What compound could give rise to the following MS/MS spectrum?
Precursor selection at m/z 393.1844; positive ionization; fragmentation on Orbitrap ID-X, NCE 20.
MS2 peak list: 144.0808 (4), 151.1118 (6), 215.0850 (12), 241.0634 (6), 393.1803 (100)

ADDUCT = [M+H]+
FORMULA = C20H28N2O4S
SMILES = Cc1ccc(S(=O)(=O)N(C)C)cc1NC(=O)C12CCC(C)(C(=O)C1)C2(C)C
